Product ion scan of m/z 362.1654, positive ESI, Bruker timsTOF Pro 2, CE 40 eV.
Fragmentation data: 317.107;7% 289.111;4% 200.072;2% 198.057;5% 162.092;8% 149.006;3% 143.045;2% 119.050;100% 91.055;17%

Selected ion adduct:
[M+H]+
Neutral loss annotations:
C2H7N (dimethylamine or ethylamine) to 317.107
Deduce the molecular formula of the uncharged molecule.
C17H23N5O2S
So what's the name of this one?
N,N-dimethyl-3-({[4-methyl-5-(morpholin-4-yl)-4H-1,2,4-triazol-3-yl]sulfanyl}methyl)benzamide
Translate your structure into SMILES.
CN(C)C(=O)c1cccc(CSc2nnc(N3CCOCC3)n2C)c1
